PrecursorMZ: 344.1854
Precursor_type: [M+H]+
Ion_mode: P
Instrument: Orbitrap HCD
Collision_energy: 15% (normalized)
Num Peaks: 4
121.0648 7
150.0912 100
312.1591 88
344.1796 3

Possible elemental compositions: C20H25NO4 (-0.7 ppm), C13H31ClN3O3P (-3.0 ppm), C13H22F5N5 (-4.1 ppm), C11H24F3N7S (+4.4 ppm); 20 CHNOPSFCl formulas within 5 ppm. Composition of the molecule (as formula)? C20H25NO4. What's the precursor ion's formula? C20H26NO4+. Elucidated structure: COc1ccc(CCC(=O)NCC(OC)c2cccc(OC)c2)cc1.
